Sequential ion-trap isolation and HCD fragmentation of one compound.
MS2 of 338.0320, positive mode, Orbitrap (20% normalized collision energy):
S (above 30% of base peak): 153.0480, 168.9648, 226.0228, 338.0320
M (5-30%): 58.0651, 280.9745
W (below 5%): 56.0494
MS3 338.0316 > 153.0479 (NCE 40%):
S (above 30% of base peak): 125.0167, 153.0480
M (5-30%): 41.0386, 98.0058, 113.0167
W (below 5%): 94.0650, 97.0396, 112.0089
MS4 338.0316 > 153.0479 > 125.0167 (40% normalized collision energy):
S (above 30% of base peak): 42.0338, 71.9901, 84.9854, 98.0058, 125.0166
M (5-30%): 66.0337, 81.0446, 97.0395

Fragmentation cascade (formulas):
C14H17BrN3S+ -(C7H8BrN)-> C7H9N2S+ -(C2H4)-> C5H5N2S+
{"adduct": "[M+H]+", "formula": "C14H16BrN3S", "name": "N-(4-bromobenzyl)-3-(pyrimidin-2-ylsulfanyl)propan-1-amine", "smiles": "Brc1ccc(CNCCCSc2ncccn2)cc1"}
